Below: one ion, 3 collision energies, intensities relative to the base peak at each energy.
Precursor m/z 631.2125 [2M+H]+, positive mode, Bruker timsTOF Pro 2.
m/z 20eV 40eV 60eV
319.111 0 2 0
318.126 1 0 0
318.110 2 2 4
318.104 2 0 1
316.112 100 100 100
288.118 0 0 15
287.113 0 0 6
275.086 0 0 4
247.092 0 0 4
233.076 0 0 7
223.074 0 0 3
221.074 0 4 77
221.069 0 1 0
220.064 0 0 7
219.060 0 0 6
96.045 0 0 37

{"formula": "C16H17N3O2S", "smiles": "Cc1cc(Cn2cnc3sc4c(c3c2=O)CCC(C)C4)on1"}
